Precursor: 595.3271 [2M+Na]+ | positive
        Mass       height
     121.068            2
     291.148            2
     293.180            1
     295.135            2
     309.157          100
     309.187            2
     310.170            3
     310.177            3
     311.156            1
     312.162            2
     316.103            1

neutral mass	286.1681
formula	C17H22N2O2
fragments	309.157 C17H22N2NaO2+
rdbe	8
instrument	Bruker timsTOF Pro 2
collision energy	60 eV
ccs	246.4
